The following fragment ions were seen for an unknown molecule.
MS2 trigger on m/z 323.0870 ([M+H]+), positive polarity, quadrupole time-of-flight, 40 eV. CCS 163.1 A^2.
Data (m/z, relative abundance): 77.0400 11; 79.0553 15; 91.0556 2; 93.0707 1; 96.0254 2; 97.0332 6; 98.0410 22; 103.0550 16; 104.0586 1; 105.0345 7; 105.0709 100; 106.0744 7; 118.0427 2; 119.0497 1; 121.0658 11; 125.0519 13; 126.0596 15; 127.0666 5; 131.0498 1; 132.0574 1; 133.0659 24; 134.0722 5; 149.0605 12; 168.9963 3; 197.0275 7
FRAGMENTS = 197.0275 C9H9O3S+; 125.0519 C6H6FN2+; 98.0410 C5H5FN+
FORMULA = C15H15FN2O3S
RDBE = 9
GROUPS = aniline nitrogen; sulfonamide; benzene ring; pyridine; aryl fluoride
SMILES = CC1Cc2cccc(S(=O)(=O)N(C)c3ccc(F)cn3)c2O1
NAME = N-(5-fluoropyridin-2-yl)-N,2-dimethyl-2,3-dihydro-1-benzofuran-7-sulfonamide
